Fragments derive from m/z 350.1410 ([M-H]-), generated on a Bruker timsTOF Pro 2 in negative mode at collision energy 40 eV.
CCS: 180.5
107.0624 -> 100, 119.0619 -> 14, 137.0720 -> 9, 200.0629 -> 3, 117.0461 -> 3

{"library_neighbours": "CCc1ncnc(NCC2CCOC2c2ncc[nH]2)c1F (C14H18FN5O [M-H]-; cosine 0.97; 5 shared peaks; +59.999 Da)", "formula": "C19H18FN5O", "fragments": "200.0629 C11H7FN3-, 137.0720 C7H9N2O-, 119.0619 C7H7N2-", "smiles": "Cc1cc(F)cc2c(NCC3CCOC3c3ncc[nH]3)c(C#N)cnc12"}
